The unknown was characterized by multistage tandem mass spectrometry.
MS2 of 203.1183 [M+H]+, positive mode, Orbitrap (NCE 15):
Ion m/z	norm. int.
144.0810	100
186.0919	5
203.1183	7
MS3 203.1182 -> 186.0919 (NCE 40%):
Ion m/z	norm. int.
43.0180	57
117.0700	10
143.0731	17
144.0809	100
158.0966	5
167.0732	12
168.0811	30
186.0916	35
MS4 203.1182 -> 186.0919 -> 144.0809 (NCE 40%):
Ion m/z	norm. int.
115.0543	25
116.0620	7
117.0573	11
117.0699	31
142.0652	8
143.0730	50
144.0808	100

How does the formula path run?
C12H15N2O+ -(H3N)-> C12H12NO+ -(C2H2O)-> C10H10N+
1. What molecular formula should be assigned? C12H14N2O
2. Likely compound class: Indoles and derivatives / Indoles
3. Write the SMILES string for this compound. CC(=O)NCCc1c[nH]c2ccccc12
4. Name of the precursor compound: N-Acetyltryptamine
5. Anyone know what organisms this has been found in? Streptomyces xanthophaeus, Streptomyces djakartensis
